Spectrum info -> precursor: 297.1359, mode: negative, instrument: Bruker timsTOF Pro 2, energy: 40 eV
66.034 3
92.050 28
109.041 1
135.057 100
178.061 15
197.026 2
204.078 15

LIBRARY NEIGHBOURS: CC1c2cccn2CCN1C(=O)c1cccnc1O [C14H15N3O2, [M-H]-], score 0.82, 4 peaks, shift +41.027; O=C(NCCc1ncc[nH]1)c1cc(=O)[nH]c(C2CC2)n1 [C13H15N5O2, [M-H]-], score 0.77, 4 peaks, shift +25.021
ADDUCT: [M-H]-
CANDIDATE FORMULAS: C16H18N4O2 (+0.7 ppm), C12H23FO7 (+1.3 ppm), C15H23ClN2O2 (-5.5 ppm), C14H17F3N4 (+8.9 ppm); 29 CHNOPSFCl formulas within 10 ppm
FORMULA: C16H18N4O2
GROUPS: amide; pyridine; pyrimidine
SMILES: C1CC1c1nc(C(=O)NC(C)Cc2ccncc2)cc(=O)[nH]1
